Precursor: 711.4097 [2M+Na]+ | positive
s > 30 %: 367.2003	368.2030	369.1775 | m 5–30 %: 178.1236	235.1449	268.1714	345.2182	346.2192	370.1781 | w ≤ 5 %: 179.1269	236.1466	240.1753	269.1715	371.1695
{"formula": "C20H28N2O3", "fragments": "367.2003 C20H28N2NaO3+; 235.1449 C13H19N2O2+; 178.1236 C11H16NO+", "groups": "amide; methoxy; benzene ring; pyrrolidine", "smiles": "COc1ccc(C2CCN(C(=O)CNC(=O)CC3CCCC3)C2)cc1", "instrument": "Bruker timsTOF Pro 2", "collision_energy": "stepped 20/40/60 eV", "ccs": "276.0"}
